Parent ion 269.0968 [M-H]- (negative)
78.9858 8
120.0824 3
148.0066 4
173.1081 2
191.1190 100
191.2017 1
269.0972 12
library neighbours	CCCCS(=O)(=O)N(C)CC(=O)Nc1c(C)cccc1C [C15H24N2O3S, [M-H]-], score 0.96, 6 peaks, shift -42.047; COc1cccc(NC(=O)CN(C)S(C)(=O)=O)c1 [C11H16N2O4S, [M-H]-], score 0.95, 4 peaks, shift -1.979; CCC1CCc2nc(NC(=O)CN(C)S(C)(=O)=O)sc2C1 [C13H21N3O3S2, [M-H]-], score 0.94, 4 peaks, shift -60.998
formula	C12H18N2O3S
groups	amide; sulfonamide; benzene ring
smiles	Cc1cccc(C)c1NC(=O)CN(C)S(C)(=O)=O
instrument	Bruker timsTOF Pro 2
collision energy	20 eV
ccs	159.7
